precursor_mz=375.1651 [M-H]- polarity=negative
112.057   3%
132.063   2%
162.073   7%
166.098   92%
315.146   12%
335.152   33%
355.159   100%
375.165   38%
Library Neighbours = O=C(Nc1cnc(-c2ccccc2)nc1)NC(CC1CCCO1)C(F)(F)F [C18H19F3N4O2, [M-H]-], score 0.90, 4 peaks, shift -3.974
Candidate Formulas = C16H23F3N4O3 (+0.4 ppm), C21H26ClFN2O (+1.6 ppm), C16H32ClF2O3P (-5.8 ppm), C9H26F2N10S2 (-7.3 ppm); 88 CHNOPSFCl formulas within 10 ppm
Formula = C16H23F3N4O3
Precursor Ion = C16H22F3N4O3-
Smiles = Cn1nc(C2CCCO2)cc1NC(=O)NC(CC1CCCO1)C(F)(F)F
Name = 3-[1-methyl-3-(oxolan-2-yl)-1H-pyrazol-5-yl]-1-[1,1,1-trifluoro-3-(oxolan-2-yl)propan-2-yl]urea
Instrument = Bruker timsTOF Pro 2
Collision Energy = 20 eV
Ccs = 190.8
